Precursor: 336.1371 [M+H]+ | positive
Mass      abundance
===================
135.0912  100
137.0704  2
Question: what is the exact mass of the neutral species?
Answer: 335.1304
Question: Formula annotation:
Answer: C16H21N3O3S
Question: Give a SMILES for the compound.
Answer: O(CC)c1ccccc1S(=O)(=O)NCc1cc(C2CC2)n(C)n1
Question: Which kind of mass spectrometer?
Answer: Orbitrap ID-X
Question: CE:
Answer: NCE 30
